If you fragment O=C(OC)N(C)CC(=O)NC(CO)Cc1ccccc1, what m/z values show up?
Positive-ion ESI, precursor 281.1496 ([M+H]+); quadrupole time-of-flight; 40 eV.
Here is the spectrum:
+++ (over 30%): 91.055 [C7H7+]	102.056 [C4H8NO2+]
++ (5 to 30%): 115.056 [C9H7+]	117.070 [C9H9+]
+ (up to 5%): 65.040	79.056 [C6H7+]	130.050 [C5H8NO3+]	134.095
